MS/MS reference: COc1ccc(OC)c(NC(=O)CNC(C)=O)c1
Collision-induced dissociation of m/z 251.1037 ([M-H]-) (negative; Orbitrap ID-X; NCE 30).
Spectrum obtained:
large, over 30%: 209.092; 164.035; 137.048
medium, 5 to 30%: 194.069; 152.071; 122.024; 98.024
small, up to 5%: 251.103; 149.011; 41.998
